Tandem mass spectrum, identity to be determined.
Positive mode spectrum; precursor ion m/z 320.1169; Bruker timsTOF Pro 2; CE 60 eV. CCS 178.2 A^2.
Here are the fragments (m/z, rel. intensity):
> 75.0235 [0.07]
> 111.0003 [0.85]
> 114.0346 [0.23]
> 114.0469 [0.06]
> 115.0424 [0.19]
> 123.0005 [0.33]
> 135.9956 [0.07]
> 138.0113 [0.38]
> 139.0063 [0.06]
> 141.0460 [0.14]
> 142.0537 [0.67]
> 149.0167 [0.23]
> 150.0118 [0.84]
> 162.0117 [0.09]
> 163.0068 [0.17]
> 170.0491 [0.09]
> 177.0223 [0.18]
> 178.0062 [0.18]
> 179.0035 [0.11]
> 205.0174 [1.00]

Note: [M+H]+ assumed; M = 320.1169 - 1.0073 = 319.1096 Da.
55 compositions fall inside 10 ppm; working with C16H18ClN3O2 (+2.7 ppm; RDBE 9).
Given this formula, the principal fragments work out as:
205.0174 C10H6ClN2O+, loss of C6H13NO
177.0223 C9H6ClN2+, loss of C7H13NO2
162.0117 C9H5ClN+, loss of C7H14N2O2
111.0003 C6H4Cl+, loss of C10H15N3O2
75.0235 C6H3+, loss of C10H16ClN3O2
Parts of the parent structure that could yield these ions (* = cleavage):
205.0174 *C(=O)c1cnn(-c2cccc(Cl)c2)c1
177.0223 *c1cnn(-c2cccc(Cl)c2)c1
111.0003 *c1cccc(Cl)c1
75.0235 *c1cccc(*)c1
The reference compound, c1(C(=O)N2CCOCCC2C)cnn(-c2cccc(Cl)c2)c1, has the formula C16H18ClN3O2.
